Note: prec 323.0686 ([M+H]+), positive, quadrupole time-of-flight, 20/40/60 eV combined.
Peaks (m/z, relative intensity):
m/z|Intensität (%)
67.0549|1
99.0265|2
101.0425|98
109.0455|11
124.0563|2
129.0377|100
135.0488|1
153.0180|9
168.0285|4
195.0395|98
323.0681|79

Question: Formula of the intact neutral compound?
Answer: C15H15FN2OS2
Question: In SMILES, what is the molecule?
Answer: O=C(Nc1nc(-c2ccc(F)cc2)cs1)C1CCSCC1
